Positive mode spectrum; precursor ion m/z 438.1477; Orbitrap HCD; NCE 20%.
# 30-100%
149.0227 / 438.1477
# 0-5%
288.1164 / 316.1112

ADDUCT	[M+H]+
NEUTRAL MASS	437.1409
CANDIDATE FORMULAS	C23H23N3O4S (-1.2 ppm), C16H34ClFNO3PS2 (+3.2 ppm), C15H30ClF2N3O3S2 (+4.4 ppm), C25H25Cl2N3 (-4.9 ppm); 110 CHNOPSFCl formulas within 5 ppm
FORMULA	C23H23N3O4S
FRAGMENTS	149.0227 C8H5O3+
SMILES	COc1ccc(Cc2nnc(C3CCN(C(=O)c4ccc5c(c4)OCO5)CC3)s2)cc1
